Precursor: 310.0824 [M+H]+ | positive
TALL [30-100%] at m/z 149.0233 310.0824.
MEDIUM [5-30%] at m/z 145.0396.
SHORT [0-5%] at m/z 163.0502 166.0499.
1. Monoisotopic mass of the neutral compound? 309.0750
2. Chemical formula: C16H11N3O4
3. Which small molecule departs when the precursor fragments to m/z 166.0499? C8H4N2O
4. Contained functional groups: amide, benzene ring, pyridine
5. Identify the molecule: N-[3-(PYRIDIN-2-YL)-1,2-OXAZOL-5-YL]-2H-1,3-BENZODIOXOLE-5-CARBOXAMIDE
6. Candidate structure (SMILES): O=C(Nc1cc(-c2ccccn2)no1)c1ccc2c(c1)OCO2
7. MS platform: Orbitrap ID-X
8. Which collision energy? NCE 20
